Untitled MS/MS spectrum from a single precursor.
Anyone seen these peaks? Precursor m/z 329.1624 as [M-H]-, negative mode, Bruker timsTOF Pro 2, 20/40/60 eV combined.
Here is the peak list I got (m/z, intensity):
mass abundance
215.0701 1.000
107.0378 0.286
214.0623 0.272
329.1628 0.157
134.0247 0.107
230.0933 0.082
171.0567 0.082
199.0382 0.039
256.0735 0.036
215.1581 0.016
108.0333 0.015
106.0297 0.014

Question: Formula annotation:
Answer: C17H22N4O3
Question: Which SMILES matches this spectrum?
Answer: CC(C)CNC(=O)COc1ccc(NC(=O)c2cnn(C)c2)cc1
